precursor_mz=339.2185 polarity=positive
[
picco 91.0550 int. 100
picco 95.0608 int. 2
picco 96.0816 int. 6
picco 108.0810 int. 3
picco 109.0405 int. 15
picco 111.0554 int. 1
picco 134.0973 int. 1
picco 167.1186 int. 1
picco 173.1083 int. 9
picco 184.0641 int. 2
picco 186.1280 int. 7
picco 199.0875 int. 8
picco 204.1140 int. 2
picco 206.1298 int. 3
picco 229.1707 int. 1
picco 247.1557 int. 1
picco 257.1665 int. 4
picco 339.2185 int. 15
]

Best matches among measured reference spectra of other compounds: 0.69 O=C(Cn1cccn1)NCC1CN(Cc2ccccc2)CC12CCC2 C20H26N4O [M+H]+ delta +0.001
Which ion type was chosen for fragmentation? [M+H]+
Monoisotopic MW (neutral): 338.2107
Which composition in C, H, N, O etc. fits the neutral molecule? C20H26N4O
What's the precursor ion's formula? C20H27N4O+
MS2 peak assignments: 199.0875 C12H11N2O+; 109.0405 C5H5N2O+; 91.0550 C7H7+
Proposed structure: c1ccccc1CN1CC2(C)CN(C(=O)c3cncn3C)CC2(C)C1
Instrument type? Bruker timsTOF Pro 2
Energy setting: 40 eV
Collision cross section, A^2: 187.5
